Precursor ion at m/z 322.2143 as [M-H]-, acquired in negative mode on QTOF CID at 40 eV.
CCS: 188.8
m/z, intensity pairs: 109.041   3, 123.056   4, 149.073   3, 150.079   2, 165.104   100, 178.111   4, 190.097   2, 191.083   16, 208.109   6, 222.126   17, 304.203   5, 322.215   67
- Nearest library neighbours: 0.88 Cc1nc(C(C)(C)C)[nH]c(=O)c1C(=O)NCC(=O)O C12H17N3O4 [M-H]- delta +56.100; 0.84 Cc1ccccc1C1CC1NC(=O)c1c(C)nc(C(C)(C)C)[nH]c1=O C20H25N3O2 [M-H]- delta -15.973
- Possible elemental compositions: C10H29N9OS (0.0 ppm), C17H29N3O3 (+2.1 ppm), C15H26FN7 (-5.6 ppm), C17H29F4N (-6.3 ppm); 15 CHNOPSFCl formulas within 10 ppm
- what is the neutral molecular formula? C17H29N3O3
- Give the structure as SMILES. CCC(CC)C(O)CNC(=O)c1c(C)nc(C(C)(C)C)[nH]c1=O
